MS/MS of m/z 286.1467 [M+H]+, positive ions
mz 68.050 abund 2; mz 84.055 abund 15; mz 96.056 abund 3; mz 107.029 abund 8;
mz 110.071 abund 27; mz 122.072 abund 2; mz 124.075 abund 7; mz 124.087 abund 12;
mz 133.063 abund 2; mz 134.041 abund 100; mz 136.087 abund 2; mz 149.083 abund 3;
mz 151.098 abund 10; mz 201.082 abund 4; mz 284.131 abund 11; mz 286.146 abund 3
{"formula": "C15H16FN5", "smiles": "Cc1nc(C2CCN(Cc3cc(C#N)ccc3F)C2)n[nH]1", "instrument": "Bruker timsTOF Pro 2", "collision_energy": "40 eV", "ccs": "167.1"}
